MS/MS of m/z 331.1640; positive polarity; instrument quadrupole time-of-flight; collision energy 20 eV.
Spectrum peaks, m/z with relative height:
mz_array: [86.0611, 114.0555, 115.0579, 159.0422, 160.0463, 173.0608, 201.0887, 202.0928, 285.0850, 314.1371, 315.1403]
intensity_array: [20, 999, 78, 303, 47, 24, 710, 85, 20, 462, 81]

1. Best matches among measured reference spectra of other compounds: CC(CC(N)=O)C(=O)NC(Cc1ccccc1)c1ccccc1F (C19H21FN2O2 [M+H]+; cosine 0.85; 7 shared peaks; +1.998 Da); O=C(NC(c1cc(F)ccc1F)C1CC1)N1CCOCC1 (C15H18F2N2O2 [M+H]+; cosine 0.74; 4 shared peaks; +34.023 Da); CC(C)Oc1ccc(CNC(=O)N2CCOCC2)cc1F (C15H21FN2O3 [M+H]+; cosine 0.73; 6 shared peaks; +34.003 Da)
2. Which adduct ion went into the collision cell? [M+H]+
3. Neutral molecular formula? C16H21F3N2O2
4. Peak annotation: 314.1371 C16H19F3NO2+; 201.0887 C11H12F3+; 114.0555 C5H8NO2+
5. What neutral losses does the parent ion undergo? H3N (ammonia) to 314.1371
6. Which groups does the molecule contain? amide, benzene ring, trifluoromethyl
7. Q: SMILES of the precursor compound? CC(CC(N)=O)C(=O)NC(c1cccc(C(F)(F)F)c1)C(C)C
